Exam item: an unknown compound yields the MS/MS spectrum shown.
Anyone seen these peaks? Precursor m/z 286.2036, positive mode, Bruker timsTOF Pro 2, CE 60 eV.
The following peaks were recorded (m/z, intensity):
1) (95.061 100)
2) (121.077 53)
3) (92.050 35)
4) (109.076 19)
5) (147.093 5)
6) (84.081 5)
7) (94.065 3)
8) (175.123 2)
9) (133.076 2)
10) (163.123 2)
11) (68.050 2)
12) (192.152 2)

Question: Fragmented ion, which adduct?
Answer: [M+H]+
Question: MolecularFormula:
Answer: C16H23N5
Question: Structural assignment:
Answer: Cc1ccnc(NCC2CCN(Cc3c[nH]nc3C)C2)c1
